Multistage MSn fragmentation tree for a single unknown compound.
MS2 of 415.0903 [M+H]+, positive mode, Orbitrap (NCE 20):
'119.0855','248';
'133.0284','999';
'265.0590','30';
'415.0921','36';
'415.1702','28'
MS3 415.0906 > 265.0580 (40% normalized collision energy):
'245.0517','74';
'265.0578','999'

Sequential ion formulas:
C21H14F3N2O4+ -(C8H6O3)-> C13H8F3N2O+
Q: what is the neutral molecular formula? C21H13F3N2O4
Proper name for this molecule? Talniflumate
Suggested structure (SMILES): C(F)(F)(F)c1cccc(Nc2ncccc2C(=O)OC2OC(=O)c3ccccc32)c1
